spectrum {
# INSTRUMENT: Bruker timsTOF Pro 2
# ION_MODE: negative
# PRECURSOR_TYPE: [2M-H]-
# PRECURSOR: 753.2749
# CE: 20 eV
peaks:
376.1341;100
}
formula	C18H23N3O4S
